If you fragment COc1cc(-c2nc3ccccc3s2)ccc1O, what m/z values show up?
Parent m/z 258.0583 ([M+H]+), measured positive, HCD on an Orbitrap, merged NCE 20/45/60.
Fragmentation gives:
<x>154.0653 186.0376 187.0454 198.0376 214.0327 215.0404 226.0325 243.0352 258.0585</x>
<int>9 49 17 4 10 17 3 61 100</int>
<annotation>"" "" "" "C12H8NS+" "C12H8NOS+" "C12H9NOS+" "C13H8NOS+" "C13H9NO2S+" "C14H12NO2S+"</annotation>
